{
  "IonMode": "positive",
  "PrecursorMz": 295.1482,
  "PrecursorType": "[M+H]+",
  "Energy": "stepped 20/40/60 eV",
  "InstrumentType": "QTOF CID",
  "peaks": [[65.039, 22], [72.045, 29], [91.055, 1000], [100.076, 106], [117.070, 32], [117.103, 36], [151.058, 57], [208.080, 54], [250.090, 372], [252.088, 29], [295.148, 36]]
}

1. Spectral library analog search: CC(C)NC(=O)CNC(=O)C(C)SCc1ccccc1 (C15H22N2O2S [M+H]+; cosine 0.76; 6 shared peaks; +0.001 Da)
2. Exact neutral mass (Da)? 294.1402
3. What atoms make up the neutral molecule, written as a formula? C15H22N2O2S
4. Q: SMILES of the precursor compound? CC(SCc1ccccc1)C(=O)NCCC(=O)N(C)C
